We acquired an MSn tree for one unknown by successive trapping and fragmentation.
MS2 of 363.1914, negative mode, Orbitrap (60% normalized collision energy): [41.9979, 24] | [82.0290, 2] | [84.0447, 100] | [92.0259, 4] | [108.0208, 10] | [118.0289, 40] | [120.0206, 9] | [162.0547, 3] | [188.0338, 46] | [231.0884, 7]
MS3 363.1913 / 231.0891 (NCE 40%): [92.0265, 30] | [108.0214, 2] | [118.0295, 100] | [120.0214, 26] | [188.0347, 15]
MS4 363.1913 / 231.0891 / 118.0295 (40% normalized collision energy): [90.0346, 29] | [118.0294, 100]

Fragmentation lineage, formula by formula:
C19H27N2O5-, minus C6H14NO2 gives C13H13NO3-, minus C6H9O2 gives C7H4NO-
Adduct	[M-H]-
Formula	C19H28N2O5
Smiles	COC(=O)CCCNC(=O)C(CC(C)C)NC(=O)c1ccc(OC)cc1
